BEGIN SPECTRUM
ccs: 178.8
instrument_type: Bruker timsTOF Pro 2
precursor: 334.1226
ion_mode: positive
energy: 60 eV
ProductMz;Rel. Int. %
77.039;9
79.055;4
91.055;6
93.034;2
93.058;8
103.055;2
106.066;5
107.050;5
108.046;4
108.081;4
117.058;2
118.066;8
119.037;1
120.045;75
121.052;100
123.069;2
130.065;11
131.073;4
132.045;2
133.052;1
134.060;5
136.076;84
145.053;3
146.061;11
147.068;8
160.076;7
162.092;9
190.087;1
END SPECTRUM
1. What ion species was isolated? [M+H]+
2. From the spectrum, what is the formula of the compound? C16H19N3O3S
3. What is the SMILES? CCCc1nnc(SC2CCN(c3ccccc3OC)C2=O)o1
